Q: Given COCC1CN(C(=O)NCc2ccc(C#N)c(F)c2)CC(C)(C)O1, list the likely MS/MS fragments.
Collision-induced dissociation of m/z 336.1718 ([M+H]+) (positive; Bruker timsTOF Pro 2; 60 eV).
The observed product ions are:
mz: 67.0550,68.0503,77.0406,80.0505,81.0712,82.0664,84.0815,86.0978,94.0659,95.0737,107.0295,108.0252,108.0804,110.0976,128.1080,134.0403
RA: 6,15,6,7,11,9,85,11,27,6,44,7,12,14,18,100
ann: C5H7+,C4H6N+,-,-,C6H9+,C5H8N+,C5H10N+,C5H12N+,-,C6H9N+,C7H4F+,-,C7H10N+,C7H12N+,C7H14NO+,C8H5FN+
Ion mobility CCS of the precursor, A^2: 179.4
